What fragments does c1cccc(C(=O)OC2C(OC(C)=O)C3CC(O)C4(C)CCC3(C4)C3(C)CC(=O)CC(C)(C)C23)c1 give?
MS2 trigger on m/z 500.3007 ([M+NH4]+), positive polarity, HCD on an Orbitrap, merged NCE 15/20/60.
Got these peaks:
69.0695 ... 50 C5H9+ / 105.0332 ... 148 C7H5O+ / 105.0694 ... 48 C8H9+ /
119.0852 ... 49 C9H11+ / 129.0697 ... 58 C10H9+ / 143.0853 ... 112 C11H11+ /
145.1009 ... 70 C11H13+ / 157.1009 ... 236 C12H13+ / 171.1169 ... 149 C13H15+ /
199.1480 ... 153 C15H19+ / 217.1588 ... 71 C15H21O+ / 283.2060 ... 416 C20H27O+ /
301.2166 ... 999 C20H29O2+ / 361.2375 ... 558 C22H33O4+ / 423.2543 ... 54 C27H35O4+ /
483.2741 ... 55 C29H39O6+
